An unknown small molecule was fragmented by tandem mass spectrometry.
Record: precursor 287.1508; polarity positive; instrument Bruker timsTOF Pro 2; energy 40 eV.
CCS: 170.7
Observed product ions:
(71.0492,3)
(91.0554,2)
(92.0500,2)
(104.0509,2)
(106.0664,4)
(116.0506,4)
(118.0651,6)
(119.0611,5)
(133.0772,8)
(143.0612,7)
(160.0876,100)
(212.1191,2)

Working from [M+H]+: M = 287.1508 - 1.0073 = 286.1435 Da.
Against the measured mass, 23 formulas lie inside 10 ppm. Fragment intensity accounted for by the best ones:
C8H18N10S -0.5 ppm, 25%
C15H18N4O2 +1.9 ppm, 100%
C12H19FN4O3 -2.1 ppm, 24%
C8H15FN10O +7.3 ppm, 100%
C12H22N4O2S -9.9 ppm, 27%
Parsimony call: C15H18N4O2 (+1.9 ppm, RDBE 9) beats C8H15FN10O, which covers the fragments equally but needs more heteroatom kinds.
Taking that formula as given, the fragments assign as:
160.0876 C9H10N3+, loss of C6H9NO2
143.0612 C9H7N2+, loss of C6H12N2O2
71.0492 C4H7O+, loss of C11H12N4O
Fragmentation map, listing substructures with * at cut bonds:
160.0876 *Nc1ccn(-c2ccccc2)n1
143.0612 *c1ccn(-c2ccccc2)n1
71.0492 *C(=O)CCC
The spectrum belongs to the C15H18N4O2 compound CCCC(=O)NCC(=O)Nc1ccn(-c2ccccc2)n1.
